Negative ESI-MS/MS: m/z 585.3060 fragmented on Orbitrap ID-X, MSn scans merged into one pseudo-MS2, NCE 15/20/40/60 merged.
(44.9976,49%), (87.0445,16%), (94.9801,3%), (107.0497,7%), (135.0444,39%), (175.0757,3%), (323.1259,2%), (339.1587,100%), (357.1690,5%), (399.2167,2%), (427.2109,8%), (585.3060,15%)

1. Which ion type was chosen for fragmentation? [M+HCOO]-
2. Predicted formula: C32H44O7
3. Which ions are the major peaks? 339.1587 C21H23O4-, 135.0444 C8H7O2-, 44.9976 CHO2-
4. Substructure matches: ester; ketone; alcohol; steroid-type tetracycle
5. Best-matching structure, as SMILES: CC(C)C(=O)OCC(=O)C12OC(C3CCCCC3)OC1CC1C3CCC4=CC(=O)C=CC4(C)C3C(O)CC12C
6. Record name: Ciclesonide
